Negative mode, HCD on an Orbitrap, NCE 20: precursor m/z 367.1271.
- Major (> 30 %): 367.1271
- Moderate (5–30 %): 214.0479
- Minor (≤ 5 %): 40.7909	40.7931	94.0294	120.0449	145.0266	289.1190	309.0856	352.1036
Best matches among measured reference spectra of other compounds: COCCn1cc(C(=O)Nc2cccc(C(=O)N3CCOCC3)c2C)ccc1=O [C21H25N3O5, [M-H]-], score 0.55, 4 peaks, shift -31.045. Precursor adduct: [M-H]-. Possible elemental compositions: C18H19F3N2O3 (-1.1 ppm), C14H26FN2O4PS (+2.4 ppm), C11H25ClN8S2 (+3.2 ppm); 50 CHNOPSFCl formulas within 5 ppm. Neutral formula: C18H19F3N2O3. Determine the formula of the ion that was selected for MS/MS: C18H18F3N2O3-. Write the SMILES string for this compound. COCCn1cc(C(=O)NC(C)c2cccc(C(F)(F)F)c2)ccc1=O.
